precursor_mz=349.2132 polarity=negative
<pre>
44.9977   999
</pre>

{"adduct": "[M+HCOO]-", "neutral_mass": "304.2151", "candidate_formulas": "C18H28N2O2 (-0.3 ppm), C11H28N8S (-2.5 ppm), C13H29ClN6 (+2.5 ppm), C15H29FN2O3 (-4.0 ppm), C11H25FN8O (+4.8 ppm)", "formula": "C18H28N2O2", "groups": "urea; benzene ring", "smiles": "Cc1ccccc1C(C)(C)CNC(=O)NC1CCCOCC1", "instrument": "Orbitrap ID-X", "collision_energy": "NCE 20%"}
